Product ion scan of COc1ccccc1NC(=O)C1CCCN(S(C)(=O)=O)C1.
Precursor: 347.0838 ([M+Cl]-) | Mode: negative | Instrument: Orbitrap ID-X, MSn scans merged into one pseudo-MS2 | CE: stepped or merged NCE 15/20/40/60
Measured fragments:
- (63.9624 | 0.05) [O2S-]
- (78.9858 | 0.10) [CH3O2S-]
- (83.0501 | 0.09) [C5H7O-]
- (93.9968 | 0.05) [CH4NO2S-]
- (107.0377 | 0.23)
- (110.0612 | 0.02) [C6H8NO-]
- (120.0124 | 0.17) [C3H6NO2S-]
- (122.0611 | 0.60) [C7H8NO-]
- (134.0248 | 0.19) [C7H4NO2-]
- (176.0386 | 0.05) [C6H10NO3S-]
- (188.0385 | 0.02) [C7H10NO3S-]
- (204.1028 | 0.05) [C12H14NO2-]
- (233.1296 | 1.00) [C13H17N2O2-]
- (311.1068 | 0.63) [C14H19N2O4S-]
- (347.0830 | 0.99)
